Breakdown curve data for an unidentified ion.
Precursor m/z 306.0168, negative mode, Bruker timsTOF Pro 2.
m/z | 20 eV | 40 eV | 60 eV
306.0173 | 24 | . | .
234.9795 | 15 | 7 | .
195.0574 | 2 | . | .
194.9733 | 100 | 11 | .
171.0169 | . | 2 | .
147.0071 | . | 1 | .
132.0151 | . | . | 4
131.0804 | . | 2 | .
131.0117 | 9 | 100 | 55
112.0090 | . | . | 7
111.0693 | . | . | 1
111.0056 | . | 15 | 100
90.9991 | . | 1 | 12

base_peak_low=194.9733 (C6H2F3O2S-); base_peak_high=111.0056 (C6HF2-)
Adduct	[M-H]-
Fragments	194.9733 C6H2F3O2S-, 131.0117 C6H2F3-, 111.0056 C6HF2-, 90.9991 C6F-
Formula	C10H8F3N3O3S
Smiles	CCc1nc(NS(=O)(=O)c2cc(F)c(F)c(F)c2)no1
Name	N-(5-ethyl-1,2,4-oxadiazol-3-yl)-3,4,5-trifluorobenzene-1-sulfonamide
